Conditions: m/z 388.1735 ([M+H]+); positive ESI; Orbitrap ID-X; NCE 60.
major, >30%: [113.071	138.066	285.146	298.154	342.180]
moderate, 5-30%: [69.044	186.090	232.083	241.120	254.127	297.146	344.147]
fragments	342.180 C17H22N6O2+, 285.146 C14H17N6O+, 241.120 C12H13N6+
formula	C17H21N7O4
rdbe	11
groups	aniline nitrogen; nitro; benzene ring; morpholine
smiles	C1COCCN1c1nc(Nc2ccc([N+](=O)[O-])cc2)nc(N2CCOCC2)n1
